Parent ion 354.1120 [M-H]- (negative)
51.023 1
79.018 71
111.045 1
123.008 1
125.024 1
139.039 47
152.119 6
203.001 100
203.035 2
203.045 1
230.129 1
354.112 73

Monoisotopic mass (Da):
355.1202
Identify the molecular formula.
C15H21N3O5S
Precursor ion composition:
C15H20N3O5S-
Note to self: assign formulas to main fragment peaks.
203.001 C7H7O5S-, 152.119 C8H14N3-, 79.018 C5H3O-
Q: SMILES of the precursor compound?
CCCC(C)c1cc(NS(=O)(=O)c2cc(C(=O)OC)oc2C)n[nH]1
Which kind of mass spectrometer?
Orbitrap ID-X
Energy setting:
NCE 20/30/60 merged
